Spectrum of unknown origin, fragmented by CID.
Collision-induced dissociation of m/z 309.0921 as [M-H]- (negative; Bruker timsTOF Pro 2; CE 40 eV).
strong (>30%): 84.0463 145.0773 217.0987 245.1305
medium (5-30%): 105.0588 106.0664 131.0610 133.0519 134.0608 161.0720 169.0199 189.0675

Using [M-H]-, the arithmetic 309.0921 + 1.0073 gives 310.0994 Da for M.
10 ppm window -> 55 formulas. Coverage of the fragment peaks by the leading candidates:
C12H12F2N6O2 +1.3 ppm, 74%
C14H18N2O4S +2.1 ppm, 100%
C9H13F3N6O3 -2.4 ppm, 74%
C8H19N6O3PS +5.4 ppm, 100%
Fragment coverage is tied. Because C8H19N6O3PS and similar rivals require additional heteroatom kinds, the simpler C14H18N2O4S is chosen (+2.1 ppm; RDBE 7).
My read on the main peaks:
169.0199 C7H7NO2S-, loss of C7H10NO2
134.0608 C8H8NO-, loss of C6H9NO3S
106.0664 C7H8N-, loss of C7H9NO4S
105.0588 C7H7N-, loss of C7H10NO4S
84.0463 C4H6NO-, loss of C10H11NO3S
Assign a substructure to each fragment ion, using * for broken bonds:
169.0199 *c1ccc(S(=O)(=O)NC)cc1
Candidate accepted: CNS(=O)(=O)c1ccc(C(=O)N2CCOCC23CC3)cc1, C14H18N2O4S.
